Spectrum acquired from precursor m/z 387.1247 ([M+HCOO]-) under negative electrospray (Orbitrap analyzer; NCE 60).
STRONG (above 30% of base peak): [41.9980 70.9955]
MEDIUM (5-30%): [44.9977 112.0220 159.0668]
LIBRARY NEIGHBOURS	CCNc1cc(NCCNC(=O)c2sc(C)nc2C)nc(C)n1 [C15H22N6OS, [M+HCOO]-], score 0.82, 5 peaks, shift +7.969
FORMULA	C16H18N6OS
FRAGMENTS	112.0220 C5H6NS-; 41.9980 CNO-
DIAGNOSTIC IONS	41.9980 = cyanate
RDBE	11
SMILES	Cc1nc(C)c(C(=O)NCCNc2cc(-n3cccc3)ncn2)s1
